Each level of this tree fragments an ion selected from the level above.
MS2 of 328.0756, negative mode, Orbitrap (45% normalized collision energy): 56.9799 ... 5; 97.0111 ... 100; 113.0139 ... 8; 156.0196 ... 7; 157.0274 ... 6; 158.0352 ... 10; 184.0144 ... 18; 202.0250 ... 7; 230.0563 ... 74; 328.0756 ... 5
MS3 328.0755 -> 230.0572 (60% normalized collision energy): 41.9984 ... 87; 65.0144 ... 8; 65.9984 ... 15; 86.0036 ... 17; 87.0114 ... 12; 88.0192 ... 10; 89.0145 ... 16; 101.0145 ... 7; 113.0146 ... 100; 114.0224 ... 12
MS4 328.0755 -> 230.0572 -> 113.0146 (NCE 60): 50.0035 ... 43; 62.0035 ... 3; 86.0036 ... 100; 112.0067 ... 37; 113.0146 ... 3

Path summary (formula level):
C16H14N3O3S- -(C5H6S)-> C11H8N3O3- -(C4H7NO3)-> C7HN2-
What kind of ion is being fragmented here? [M-H]-. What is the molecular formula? C16H15N3O3S. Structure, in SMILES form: c1sc(C(=O)Nc2ccn3ncc(C(=O)OCC)c3c2)cc1C.
